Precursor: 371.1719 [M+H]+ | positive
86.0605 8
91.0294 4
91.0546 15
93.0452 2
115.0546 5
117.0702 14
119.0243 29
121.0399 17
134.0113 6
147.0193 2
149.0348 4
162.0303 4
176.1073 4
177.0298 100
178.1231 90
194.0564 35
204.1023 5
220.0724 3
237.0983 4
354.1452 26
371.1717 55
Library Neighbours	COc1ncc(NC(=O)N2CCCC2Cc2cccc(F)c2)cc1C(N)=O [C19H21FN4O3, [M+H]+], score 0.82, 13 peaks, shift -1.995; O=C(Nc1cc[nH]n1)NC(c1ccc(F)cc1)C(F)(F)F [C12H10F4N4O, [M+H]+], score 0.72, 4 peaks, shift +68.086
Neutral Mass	370.1641
Candidate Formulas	C19H22N4O4 (+1.4 ppm), C11H23F5N4O4 (+1.8 ppm), C17H27FN4S2 (-4.0 ppm), C21H29Cl2F (+4.3 ppm), C18H26O8 (+5.0 ppm); 78 CHNOPSFCl formulas within 10 ppm
Formula	C19H22N4O4
Neutral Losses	H3N (ammonia) to 354.1452
Diagnostic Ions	91.0546 = benzyl/tropylium
Smiles	O1CCN(C(=O)Nc2cnc(OC)c(C(N)=O)c2)C(Cc2ccccc2)C1
Instrument	Bruker timsTOF Pro 2
Collision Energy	stepped 20/40/60 eV
Ccs	188.5
